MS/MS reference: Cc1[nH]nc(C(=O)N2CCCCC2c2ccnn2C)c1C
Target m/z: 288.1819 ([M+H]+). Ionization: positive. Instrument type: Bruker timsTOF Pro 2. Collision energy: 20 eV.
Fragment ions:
Major [over 30%]: 123.056,149.108,288.183 | Moderate [5 to 30%]: 166.135,192.114,206.130 | Minor [up to 5%]: 84.082,270.172
